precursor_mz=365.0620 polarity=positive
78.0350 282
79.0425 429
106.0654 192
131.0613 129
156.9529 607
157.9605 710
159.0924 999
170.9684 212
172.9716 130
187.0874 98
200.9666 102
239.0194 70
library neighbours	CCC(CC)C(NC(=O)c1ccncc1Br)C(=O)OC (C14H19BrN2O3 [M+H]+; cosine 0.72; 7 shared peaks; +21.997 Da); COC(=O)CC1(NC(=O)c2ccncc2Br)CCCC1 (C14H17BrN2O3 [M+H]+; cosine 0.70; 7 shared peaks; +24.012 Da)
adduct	[M+H]+
formula	C15H17BrN4O2
fragments	200.9666 C6H6BrN2O+; 172.9716 C5H6BrN2+; 159.0924 C10H11N2+; 157.9605 C5H5BrN+; 156.9529 C5H4BrN+; 131.0613 C8H7N2+; 79.0425 C5H5N+; 78.0350 C5H4N+
rdbe	9
smiles	CCc1nc(C2(NC(=O)c3ccncc3Br)CCCC2)no1
name	3-bromo-N-[1-(5-ethyl-1,2,4-oxadiazol-3-yl)cyclopentyl]pyridine-4-carboxamide
instrument	Bruker timsTOF Pro 2
collision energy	60 eV
ccs	182.9
